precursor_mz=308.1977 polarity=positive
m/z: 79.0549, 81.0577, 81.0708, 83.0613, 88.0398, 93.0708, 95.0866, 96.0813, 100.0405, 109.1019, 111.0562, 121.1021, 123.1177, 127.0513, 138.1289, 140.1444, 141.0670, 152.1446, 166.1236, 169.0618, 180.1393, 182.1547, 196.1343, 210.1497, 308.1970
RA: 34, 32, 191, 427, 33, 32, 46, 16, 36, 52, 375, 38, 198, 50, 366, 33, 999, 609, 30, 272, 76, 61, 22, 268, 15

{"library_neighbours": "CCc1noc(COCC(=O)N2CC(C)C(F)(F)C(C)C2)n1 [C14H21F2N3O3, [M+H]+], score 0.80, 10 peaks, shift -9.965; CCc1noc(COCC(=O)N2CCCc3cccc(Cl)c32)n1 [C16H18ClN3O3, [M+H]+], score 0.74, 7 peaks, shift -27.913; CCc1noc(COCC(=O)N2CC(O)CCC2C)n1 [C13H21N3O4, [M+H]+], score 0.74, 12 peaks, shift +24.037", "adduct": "[M+H]+", "candidate_formulas": "C13H26FN3O4 (-1.0 ppm), C16H25N3O3 (+2.7 ppm), C9H22FN9O2 (+7.7 ppm); 14 CHNOPSFCl formulas within 10 ppm", "formula": "C16H25N3O3", "smiles": "CCc1noc(COCC(=O)N2CC(C)(C)C3CCCC32)n1", "instrument": "Bruker timsTOF Pro 2", "collision_energy": "40 eV", "ccs": "174.2"}
